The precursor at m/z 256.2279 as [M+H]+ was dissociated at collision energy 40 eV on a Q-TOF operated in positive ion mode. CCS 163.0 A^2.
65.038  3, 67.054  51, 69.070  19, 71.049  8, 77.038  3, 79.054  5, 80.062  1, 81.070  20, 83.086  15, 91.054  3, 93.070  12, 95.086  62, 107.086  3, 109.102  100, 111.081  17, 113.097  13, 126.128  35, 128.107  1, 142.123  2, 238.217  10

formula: C15H29NO2
precursor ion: C15H30NO2+
smiles: CC1CCC(O)(CNC(C)C2CCOCC2)CC1
